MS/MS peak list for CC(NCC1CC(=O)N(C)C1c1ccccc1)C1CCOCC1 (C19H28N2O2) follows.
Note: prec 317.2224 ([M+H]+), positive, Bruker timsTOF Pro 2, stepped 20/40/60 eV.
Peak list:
mz:
67.054, 69.070, 83.086, 91.054, 95.086, 111.081, 113.096, 117.070, 131.086, 142.123, 174.092, 176.108, 188.107, 205.134, 286.181, 317.223
RA:
4.0, 5.1, 3.3, 30.4, 16.4, 11.1, 23.8, 8.8, 2.8, 15.3, 10.8, 33.4, 3.1, 24.5, 23.5, 100.0
ann:
C5H7+, C5H9+, C6H11+, C7H7+, C7H11+, C7H11O+, C7H13O+, C9H9+, C10H11+, C8H16NO+, C11H12NO+, C11H14NO+, C12H14NO+, C12H17N2O+, C18H24NO2+, C19H29N2O2+
CCS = 176.1
